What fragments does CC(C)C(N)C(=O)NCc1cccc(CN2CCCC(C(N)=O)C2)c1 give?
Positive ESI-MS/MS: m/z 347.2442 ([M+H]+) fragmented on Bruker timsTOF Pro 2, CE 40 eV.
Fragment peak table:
72.081|0.074
77.039|0.033
79.055|0.039
103.055|0.043
105.071|1.000
120.081|0.465
127.087|0.022
148.076|0.057
174.128|0.072
186.128|0.025
191.155|0.083
203.155|0.054
214.124|0.031
219.150|0.040
231.150|0.228
248.176|0.106
302.224|0.064
330.217|0.034
347.244|0.023
CCS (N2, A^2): 183.4
